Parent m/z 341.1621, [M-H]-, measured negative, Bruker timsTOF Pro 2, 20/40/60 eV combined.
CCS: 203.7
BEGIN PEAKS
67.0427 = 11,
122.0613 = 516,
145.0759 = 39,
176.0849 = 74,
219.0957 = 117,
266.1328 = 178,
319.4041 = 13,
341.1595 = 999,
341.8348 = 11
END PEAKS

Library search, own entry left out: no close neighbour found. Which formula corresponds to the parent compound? C18H22N4O3. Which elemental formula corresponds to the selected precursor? C18H21N4O3-. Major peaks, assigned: 176.0849 C9H10N3O-, 145.0759 C9H9N2-, 122.0613 C7H8NO-. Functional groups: amide, lactam, phenol, benzene ring, pyrazole. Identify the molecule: N-(2-hydroxy-5-methylphenyl)-1-methyl-2-(1-methyl-1H-pyrazol-4-yl)-6-oxopiperidine-3-carboxamide. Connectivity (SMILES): Cc1ccc(O)c(NC(=O)C2CCC(=O)N(C)C2c2cnn(C)c2)c1.
